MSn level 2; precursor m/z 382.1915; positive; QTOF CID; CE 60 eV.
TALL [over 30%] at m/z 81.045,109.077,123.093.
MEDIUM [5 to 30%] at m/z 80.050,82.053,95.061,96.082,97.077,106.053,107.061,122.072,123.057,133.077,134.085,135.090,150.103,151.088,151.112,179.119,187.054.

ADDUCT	[M+H]+
NEUTRAL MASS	381.1835
CANDIDATE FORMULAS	C17H27N5O3S (+2.0 ppm), C22H24FN3O2 (-2.7 ppm), C11H28N9O2PS (+4.7 ppm); 60 CHNOPSFCl formulas within 10 ppm
FORMULA	C17H27N5O3S
FRAGMENTS	123.093 C7H11N2+; 109.077 C6H9N2+; 81.045 C4H5N2+
SMILES	CCn1cc(C2OCCCC2NS(=O)(=O)c2cn(CC(C)C)cn2)cn1
